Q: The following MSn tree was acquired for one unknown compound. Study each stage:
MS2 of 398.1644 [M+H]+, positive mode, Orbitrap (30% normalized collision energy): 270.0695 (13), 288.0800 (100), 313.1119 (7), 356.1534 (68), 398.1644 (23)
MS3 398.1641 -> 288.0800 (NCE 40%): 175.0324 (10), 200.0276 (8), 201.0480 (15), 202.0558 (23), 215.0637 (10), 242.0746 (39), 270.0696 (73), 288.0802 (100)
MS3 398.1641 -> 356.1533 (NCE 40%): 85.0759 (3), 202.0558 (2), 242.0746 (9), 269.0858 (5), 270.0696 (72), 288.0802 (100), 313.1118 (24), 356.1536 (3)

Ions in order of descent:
C20H24N5O2S+ -(C2H2O)-> C18H22N5OS+
FORMULA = C20H23N5O2S
SMILES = c12ccccc1sc(-n1nc(C(=O)N3CCN(C(C)=O)CC3)cc1C(C)C)n2
